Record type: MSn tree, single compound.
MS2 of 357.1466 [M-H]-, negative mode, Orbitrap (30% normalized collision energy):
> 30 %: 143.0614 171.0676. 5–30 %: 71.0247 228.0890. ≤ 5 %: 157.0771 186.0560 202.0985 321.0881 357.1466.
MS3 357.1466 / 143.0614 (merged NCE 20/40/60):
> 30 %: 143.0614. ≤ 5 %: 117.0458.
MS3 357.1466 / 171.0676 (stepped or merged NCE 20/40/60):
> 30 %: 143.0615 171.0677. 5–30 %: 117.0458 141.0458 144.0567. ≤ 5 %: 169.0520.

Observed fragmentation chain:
C20H17N6O-, minus C11H10N2O gives C9H7N4-
1. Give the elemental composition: C20H18N6O
2. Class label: Indoles and derivatives / Tryptamines and derivatives
3. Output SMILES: c1cc2nccnc2cc1C=NNC(=O)C(N)Cc1c[nH]c2ccccc12
4. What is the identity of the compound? Rhosin
